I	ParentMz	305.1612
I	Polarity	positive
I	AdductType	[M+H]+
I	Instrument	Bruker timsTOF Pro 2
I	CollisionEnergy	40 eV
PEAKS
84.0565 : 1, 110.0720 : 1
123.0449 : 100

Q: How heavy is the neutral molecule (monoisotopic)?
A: 304.1535
Q: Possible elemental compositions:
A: C15H20N4O3 (+1.3 ppm), C12H21FN4O4 (-2.5 ppm), C13H17FN8 (-6.9 ppm), C12H24N4O3S (-9.8 ppm); 20 CHNOPSFCl formulas within 10 ppm
Q: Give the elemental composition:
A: C15H20N4O3
Q: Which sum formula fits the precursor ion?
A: C15H21N4O3+
Q: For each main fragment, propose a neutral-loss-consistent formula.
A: 123.0449 C7H7O2+
Q: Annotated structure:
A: COC1CC(c2nncn2C)N(C(=O)c2oc(C)cc2C)C1
